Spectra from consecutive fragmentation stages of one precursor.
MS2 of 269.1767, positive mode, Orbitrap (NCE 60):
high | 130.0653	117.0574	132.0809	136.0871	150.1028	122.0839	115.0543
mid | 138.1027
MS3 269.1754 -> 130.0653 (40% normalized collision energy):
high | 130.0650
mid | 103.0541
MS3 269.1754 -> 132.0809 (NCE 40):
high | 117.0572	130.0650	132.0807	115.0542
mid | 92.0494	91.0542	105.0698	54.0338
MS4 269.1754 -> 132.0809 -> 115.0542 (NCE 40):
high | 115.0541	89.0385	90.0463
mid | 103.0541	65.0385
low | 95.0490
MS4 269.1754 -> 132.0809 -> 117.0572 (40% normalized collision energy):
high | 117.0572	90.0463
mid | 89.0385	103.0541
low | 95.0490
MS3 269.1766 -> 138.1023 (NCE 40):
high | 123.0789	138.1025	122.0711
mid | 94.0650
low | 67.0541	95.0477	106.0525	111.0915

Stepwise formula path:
C16H21N4+ -(C7H13N3)-> C9H8N+
C16H21N4+ -(C7H11N3)-> C9H10N+ -(H3N)-> C9H7+
C16H21N4+ -(C7H11N3)-> C9H10N+ -(CH3)-> C8H7N+
C16H21N4+ -(C9H9N)-> C7H12N3+
{"adduct": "[M+H]+", "formula": "C16H20N4", "smiles": "c1ncccc1C1CCCN1c1cc(C(C)C)ncn1"}
